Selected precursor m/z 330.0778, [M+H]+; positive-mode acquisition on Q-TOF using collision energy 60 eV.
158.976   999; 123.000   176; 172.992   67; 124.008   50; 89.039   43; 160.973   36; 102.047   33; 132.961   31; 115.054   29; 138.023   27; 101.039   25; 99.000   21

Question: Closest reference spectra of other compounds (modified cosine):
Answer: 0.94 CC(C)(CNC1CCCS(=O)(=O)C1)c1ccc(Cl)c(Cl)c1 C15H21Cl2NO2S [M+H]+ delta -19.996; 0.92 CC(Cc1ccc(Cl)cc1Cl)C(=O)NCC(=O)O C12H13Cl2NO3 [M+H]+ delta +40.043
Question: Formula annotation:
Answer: C14H17Cl2N3O2
Question: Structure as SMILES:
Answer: COCCC(NCc1noc(C)n1)c1ccc(Cl)c(Cl)c1
